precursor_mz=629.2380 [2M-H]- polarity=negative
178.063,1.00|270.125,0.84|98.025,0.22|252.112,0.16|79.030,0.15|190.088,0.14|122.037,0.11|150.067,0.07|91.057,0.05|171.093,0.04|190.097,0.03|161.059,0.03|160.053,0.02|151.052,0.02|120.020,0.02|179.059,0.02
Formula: C16H17N3O4
Fragments: 270.125 C15H16N3O2-; 190.088 C11H12NO2-; 178.063 C8H8N3O2-; 150.067 C7H8N3O-; 122.037 C5H4N3O-; 98.025 C4H4NO2-; 79.030 C4H3N2-
Smiles: CC(NC(=O)c1cnc(C(=O)O)cn1)C(O)Cc1ccccc1
Name: 5-[(3-hydroxy-4-phenylbutan-2-yl)carbamoyl]pyrazine-2-carboxylic acid
Instrument: Bruker timsTOF Pro 2
Collision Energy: 60 eV
Ccs: 249.4
